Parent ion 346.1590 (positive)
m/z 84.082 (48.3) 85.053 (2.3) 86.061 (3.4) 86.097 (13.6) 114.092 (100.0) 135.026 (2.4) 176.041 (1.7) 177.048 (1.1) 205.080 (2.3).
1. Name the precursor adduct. [M+H]+
2. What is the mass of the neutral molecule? 345.1511
3. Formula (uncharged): C18H23N3O2S
4. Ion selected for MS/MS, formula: C18H24N3O2S+
5. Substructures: amide; tertiary amine; benzene ring; morpholine; thiazole
6. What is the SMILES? c1cc(-c2csc(NC(=O)C3COCCN3CC)n2)ccc1CC
7. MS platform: Bruker timsTOF Pro 2
8. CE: 60 eV
9. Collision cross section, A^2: 190.7
